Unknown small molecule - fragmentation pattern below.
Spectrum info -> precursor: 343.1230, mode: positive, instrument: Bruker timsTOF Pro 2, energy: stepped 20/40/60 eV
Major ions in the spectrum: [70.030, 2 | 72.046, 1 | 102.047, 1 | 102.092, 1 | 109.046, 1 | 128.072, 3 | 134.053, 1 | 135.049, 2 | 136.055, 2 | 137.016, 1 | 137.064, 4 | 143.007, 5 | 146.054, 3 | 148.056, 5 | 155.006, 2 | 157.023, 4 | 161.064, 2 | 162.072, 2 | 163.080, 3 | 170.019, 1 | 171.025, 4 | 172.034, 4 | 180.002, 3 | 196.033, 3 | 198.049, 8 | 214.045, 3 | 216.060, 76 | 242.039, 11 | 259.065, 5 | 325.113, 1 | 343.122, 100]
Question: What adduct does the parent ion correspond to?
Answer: [M+H]+
Question: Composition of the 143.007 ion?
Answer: C7H5ClF+
Question: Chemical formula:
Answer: C16H20ClFN2O3
Question: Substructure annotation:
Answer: urea; benzene ring; morpholine; aryl fluoride; aryl chloride
Question: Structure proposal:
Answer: O=C(NCC1CCCO1)N1CCOC(c2ccc(F)c(Cl)c2)C1
